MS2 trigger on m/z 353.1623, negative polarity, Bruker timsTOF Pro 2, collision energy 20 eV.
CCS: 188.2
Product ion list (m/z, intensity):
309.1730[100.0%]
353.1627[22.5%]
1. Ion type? [M-H]-
2. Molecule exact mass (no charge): 354.1692
3. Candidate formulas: C10H24FN8O3P (+0.8 ppm), C19H22N4O3 (+1.1 ppm), C14H25F3N4OS (-1.5 ppm); 54 CHNOPSFCl formulas within 10 ppm
4. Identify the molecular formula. C19H22N4O3
5. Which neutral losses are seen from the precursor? CO2 (carbon dioxide) to 309.1730
6. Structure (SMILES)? CN1CCC(Nc2ccccc2NC(=O)c2ccc(C(=O)O)nc2)CC1
